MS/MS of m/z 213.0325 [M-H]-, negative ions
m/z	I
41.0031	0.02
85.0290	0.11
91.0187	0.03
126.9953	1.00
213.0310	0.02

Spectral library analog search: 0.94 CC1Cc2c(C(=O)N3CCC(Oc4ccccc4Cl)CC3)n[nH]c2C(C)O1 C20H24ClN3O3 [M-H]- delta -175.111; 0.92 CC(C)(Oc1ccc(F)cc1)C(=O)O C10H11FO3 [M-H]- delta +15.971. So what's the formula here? C10H11ClO3. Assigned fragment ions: 126.9953 C6H4ClO-, 85.0290 C4H5O2-. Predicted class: Benzene and substituted derivatives / Phenoxyacetic acid derivatives. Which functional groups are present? carboxylic acid; benzene ring; aryl chloride. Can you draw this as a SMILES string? CC(C)(Oc1ccc(Cl)cc1)C(=O)O. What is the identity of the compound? clofibric acid. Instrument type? Orbitrap ID-X, MSn scans merged into one pseudo-MS2. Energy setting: merged NCE 15/20/40/60.
